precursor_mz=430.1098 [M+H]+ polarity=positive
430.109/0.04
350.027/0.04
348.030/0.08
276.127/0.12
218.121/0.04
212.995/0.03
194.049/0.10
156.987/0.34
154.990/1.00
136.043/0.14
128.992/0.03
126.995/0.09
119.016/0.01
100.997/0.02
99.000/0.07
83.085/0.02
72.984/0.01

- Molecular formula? C19H24ClNO6S
- Key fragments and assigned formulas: 348.030 C13H15ClNO6S+, 276.127 C12H22NO4S+, 218.121 C10H20NO2S+, 194.049 C6H12NO4S+, 154.990 C7H4ClO2+, 136.043 C4H10NO2S+, 126.995 C6H4ClO+, 99.000 C5H4Cl+
- IHD? 8
- Best-matching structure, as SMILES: O=C(COC(=O)c1cc(Cl)ccc1O)N(C1CCCCC1)C1CCS(=O)(=O)C1
- Compound: [cyclohexyl(1,1-dioxo-1lambda6-thiolan-3-yl)carbamoyl]methyl 5-chloro-2-hydroxybenzoate
- Instrument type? Bruker timsTOF Pro 2
- Collision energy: 20/40/60 eV combined
- CCS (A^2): 196.7
